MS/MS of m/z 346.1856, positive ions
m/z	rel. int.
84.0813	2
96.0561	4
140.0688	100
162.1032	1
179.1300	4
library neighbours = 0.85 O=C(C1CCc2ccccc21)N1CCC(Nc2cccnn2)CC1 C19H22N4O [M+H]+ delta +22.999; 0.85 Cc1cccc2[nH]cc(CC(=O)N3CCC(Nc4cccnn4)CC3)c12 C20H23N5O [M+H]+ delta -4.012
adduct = [M+H]+
formula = C15H22F3N5O
fragments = 140.0688 C5H9F3N+; 96.0561 C4H6N3+
smiles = CC(C(=O)N1CCC(Nc2cccnn2)CC1)N(C)CC(F)(F)F
instrument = Bruker timsTOF Pro 2
collision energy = 40 eV
ccs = 167.6
